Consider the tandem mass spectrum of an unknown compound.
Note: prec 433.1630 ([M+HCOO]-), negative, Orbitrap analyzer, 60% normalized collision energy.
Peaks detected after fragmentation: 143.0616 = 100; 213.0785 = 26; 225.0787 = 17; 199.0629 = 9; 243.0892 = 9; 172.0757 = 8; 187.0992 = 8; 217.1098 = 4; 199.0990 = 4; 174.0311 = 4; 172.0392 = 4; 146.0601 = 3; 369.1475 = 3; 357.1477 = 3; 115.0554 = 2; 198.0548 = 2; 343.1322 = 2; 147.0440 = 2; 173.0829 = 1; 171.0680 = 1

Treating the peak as [M+HCOO]- leaves a neutral of 433.1630 - 44.9982 = 388.1648 Da.
Note: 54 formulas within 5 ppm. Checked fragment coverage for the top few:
C21H20N6O2 +0.1 ppm, 100%
C12H22FN10O2P -0.2 ppm, 100%
C18H21FN6O3 -2.9 ppm, 100%
While C21H20N6O2 and C18H21FN6O3 explain an equal share of the peaks, the assignment goes to C21H20N6O2 (+0.1 ppm, RDBE 15).
Fragment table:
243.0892 C12H11N4O2-, loss of C10H10N2O2
225.0787 C12H9N4O-, loss of C10H12N2O3
217.1098 C11H13N4O-, loss of C11H8N2O3
213.0785 C11H9N4O-, loss of C11H12N2O3
199.0629 C10H7N4O-, loss of C12H14N2O3
187.0992 C10H11N4-, loss of C12H10N2O4
143.0616 C9H7N2-, loss of C13H14N4O4
What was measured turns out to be [nH]1ncc(C(=O)Nc2ccc3nc(N4CCOCC4)[nH]c3c2)c1-c1ccccc1, i.e. C21H20N6O2.
